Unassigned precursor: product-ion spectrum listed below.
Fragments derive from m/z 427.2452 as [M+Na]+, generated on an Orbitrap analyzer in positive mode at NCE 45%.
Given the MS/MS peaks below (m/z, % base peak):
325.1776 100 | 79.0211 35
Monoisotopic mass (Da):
404.2563
What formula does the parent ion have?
C24H36NaO5+
Which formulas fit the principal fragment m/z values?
325.1776 C19H26NaO3+
m/z 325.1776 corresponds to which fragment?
C19H26NaO3+
Single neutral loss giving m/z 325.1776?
C5H10O2
MolecularFormula:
C24H36O5
What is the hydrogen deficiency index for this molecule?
7
Can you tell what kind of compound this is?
Delta valerolactones
State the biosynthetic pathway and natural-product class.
Polyketides > Cyclic polyketides > Monacolins and Monacolin derivatives
Detected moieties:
ester; lactone; alcohol
Structure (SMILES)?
CCC(C)C(=O)OC1CC(C)C=C2C=CC(C)C(CCC3CC(O)CC(=O)O3)C21
Common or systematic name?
lovastatin
Known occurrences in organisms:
Aspergillus terreus, Monascus ruber and 3 more
